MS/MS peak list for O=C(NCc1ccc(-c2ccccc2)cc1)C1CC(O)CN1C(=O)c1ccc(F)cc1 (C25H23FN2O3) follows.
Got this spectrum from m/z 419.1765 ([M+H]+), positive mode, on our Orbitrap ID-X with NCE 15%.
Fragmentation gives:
123.025 4 C7H4FO+
167.086 28 C13H11+
208.077 40 C11H11FNO2+
236.072 100 C12H11FNO3+
